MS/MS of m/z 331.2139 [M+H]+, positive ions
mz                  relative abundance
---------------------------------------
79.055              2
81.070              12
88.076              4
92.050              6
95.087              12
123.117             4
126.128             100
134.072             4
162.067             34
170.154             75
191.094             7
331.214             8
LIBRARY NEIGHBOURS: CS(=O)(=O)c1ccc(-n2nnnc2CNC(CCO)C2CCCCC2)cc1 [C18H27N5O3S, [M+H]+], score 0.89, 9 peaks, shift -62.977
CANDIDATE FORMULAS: C13H29F3N4S (+0.4 ppm), C18H26N4O2 (+3.2 ppm), C13H27ClN8 (+5.8 ppm), C13H24F2N8 (-7.8 ppm), C23H26N2 (-9.0 ppm); 19 CHNOPSFCl formulas within 10 ppm
FORMULA: C18H26N4O2
RDBE: 8
SMILES: C1(C(CCO)NCc2nc(-c3cc(C)ccn3)no2)CCCCC1
NAME: 3-cyclohexyl-3-({[3-(4-methylpyridin-2-yl)-1,2,4-oxadiazol-5-yl]methyl}amino)propan-1-ol
INSTRUMENT: Bruker timsTOF Pro 2
COLLISION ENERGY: stepped 20/40/60 eV
CCS: 259.3
